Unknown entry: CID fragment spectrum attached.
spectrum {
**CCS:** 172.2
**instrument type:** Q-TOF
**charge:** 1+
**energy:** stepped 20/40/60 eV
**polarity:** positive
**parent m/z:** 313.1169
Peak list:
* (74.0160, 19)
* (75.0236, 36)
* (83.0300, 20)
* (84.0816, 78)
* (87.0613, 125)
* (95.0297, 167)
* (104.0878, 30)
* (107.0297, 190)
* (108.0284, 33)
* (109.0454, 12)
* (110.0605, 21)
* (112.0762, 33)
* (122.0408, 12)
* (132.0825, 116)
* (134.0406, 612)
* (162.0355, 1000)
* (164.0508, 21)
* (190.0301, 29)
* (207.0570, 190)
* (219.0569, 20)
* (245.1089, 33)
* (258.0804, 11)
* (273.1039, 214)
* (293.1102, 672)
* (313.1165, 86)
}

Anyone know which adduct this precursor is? [M+H]+. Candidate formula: C15H15F3N2O2. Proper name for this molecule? N-(3,3-difluoro-2-methylbutan-2-yl)-3-(4-fluorophenyl)-1,2-oxazole-5-carboxamide. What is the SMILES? CC(F)(F)C(C)(C)NC(=O)c1cc(-c2ccc(F)cc2)no1.
